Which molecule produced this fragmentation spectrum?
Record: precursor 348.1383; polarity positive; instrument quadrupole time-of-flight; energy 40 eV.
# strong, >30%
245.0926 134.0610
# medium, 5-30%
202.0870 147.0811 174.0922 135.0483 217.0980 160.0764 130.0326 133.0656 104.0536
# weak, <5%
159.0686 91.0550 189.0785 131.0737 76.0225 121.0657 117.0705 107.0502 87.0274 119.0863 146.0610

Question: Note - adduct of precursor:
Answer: [M+H]+
Question: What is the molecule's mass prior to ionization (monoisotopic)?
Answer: 347.1304
Question: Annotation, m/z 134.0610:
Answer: C8H8NO+
Question: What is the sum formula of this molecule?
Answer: C17H21N3O3S
Question: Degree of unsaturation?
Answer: 9
Question: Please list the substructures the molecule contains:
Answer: methoxy, urea, thioether, benzene ring
Question: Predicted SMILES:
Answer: COc1ccc(-c2nc(CCNC(=O)N3CCSCC3)co2)cc1
